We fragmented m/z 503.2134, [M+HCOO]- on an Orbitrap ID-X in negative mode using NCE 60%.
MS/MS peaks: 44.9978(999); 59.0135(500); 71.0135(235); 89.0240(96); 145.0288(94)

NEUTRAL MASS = 458.2152
FRAGMENTS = 89.0240 C3H5O3-; 71.0135 C3H3O2-; 59.0135 C2H3O2-; 44.9978 CHO2-
FORMULA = C22H34O10
CLASS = Lipids and lipid-like molecules / Prenol lipids
SMILES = C=C(C(=O)OC)C1CCC2(C)C(OC3OC(CO)C(O)C(O)C3O)CC(=O)C(C)C2C1O
